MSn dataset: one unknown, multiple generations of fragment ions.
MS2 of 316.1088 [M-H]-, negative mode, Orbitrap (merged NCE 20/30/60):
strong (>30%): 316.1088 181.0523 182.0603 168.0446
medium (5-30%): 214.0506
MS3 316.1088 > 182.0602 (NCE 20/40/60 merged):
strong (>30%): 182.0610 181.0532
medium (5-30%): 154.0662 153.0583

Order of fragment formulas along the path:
C19H14N3O2- -(C7H6N2O)-> C12H8NO-
Formula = C19H15N3O2
Name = 2-(2-oxobenzo[cd]indol-1(2H)-yl)-N-(3-pyridinylmethyl)acetamide
Smiles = c1ccncc1CNC(=O)CN1C(=O)c2cccc3cccc1c23
